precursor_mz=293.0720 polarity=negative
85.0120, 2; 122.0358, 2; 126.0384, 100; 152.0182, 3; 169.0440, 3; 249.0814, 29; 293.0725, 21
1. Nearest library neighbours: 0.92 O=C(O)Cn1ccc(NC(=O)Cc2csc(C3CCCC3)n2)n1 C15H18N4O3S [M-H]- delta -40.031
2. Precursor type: [M-H]-
3. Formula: C12H14N4O3S
4. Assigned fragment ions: 249.0814 C11H13N4OS-, 169.0440 C7H9N2OS-, 126.0384 C6H8NS-
5. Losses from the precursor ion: CO2 (carbon dioxide) to 249.0814
6. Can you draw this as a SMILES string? Cc1nc(CC(=O)Nc2ccn(CC(=O)O)n2)c(C)s1
7. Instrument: Bruker timsTOF Pro 2
8. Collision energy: 20 eV
9. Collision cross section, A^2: 168.1
